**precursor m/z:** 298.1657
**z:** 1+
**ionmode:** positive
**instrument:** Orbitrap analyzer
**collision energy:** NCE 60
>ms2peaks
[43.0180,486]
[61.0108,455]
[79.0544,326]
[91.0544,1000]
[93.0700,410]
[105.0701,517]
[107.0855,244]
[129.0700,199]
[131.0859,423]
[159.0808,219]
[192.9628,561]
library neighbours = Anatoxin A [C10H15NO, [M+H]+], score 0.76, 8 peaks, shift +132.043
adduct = [M+NH4]+
formula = C15H20O5
fragments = 131.0859 C10H11+, 105.0701 C8H9+, 43.0180 C2H3O+
class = Lipids and lipid-like molecules > Prenol lipids
np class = Terpenoids > Sesquiterpenoids > Arteminisin
name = Artemisitene
smiles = C=C1C(=O)OC2OC3(C)CCC4C(C)CCC1C24OO3
reported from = Artemisia carvifolia, Artemisia apiacea, Artemisia annua
